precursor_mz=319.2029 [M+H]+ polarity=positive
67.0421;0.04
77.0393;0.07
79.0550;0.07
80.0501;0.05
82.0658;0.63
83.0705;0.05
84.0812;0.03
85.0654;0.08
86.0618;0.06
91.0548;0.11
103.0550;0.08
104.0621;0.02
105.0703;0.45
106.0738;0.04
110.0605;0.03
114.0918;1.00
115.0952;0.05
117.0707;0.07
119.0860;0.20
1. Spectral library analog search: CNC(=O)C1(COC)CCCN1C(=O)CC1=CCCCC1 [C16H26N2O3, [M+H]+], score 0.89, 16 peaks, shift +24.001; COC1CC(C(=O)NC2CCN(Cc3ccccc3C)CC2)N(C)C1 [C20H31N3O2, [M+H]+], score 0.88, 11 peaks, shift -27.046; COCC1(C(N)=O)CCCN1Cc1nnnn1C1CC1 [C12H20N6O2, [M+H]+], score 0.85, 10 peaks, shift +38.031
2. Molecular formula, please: C18H26N2O3
3. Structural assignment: c1(CCC(=O)N2CCCC2(COC)C(=O)NC)ccccc1C
4. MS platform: Bruker timsTOF Pro 2
5. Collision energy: 60 eV
